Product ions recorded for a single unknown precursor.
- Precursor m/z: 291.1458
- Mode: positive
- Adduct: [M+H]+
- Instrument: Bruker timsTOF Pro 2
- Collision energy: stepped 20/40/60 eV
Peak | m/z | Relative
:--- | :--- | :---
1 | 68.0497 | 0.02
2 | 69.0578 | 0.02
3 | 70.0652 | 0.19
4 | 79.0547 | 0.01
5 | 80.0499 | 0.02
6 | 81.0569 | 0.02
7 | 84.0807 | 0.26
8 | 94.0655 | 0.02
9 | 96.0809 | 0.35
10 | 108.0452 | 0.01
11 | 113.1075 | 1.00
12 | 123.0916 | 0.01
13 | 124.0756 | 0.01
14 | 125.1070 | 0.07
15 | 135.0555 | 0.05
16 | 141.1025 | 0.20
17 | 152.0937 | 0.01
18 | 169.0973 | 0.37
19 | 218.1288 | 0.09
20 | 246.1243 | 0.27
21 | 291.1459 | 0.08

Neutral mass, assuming [M+H]+: 291.1458 - 1.0073 = 290.1385 Da.
Candidate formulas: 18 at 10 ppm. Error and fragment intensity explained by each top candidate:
C11H19FN4O4 -1.8 ppm, 83%
C14H18N4O3 +2.2 ppm, 96%
C12H23N2O4P -3.5 ppm, 82%
C8H19N8O2P +5.7 ppm, 84%
best_formula=C14H18N4O3 ppm_error=+2.2 rdbe=8
Interpreting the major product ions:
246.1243 C13H16N3O2+, loss of formamide (or NH3 + CO) (CH3NO)
141.1025 C7H13N2O+, loss of C7H6N2O2
113.1075 C6H13N2+, loss of C8H6N2O3
96.0809 C6H10N+, loss of C8H9N3O3
84.0807 C5H10N+, loss of C9H9N3O3
Explained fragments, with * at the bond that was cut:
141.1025 *CN1CCCCC(N)C1=O
84.0807 *CCCCC(*)N
Thus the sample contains 3-amino-1-{[3-(5-methylfuran-2-yl)-1,2,4-oxadiazol-5-yl]methyl}azepan-2-one (C14H18N4O3), drawn as Cc1ccc(-c2noc(CN3CCCCC(N)C3=O)n2)o1.
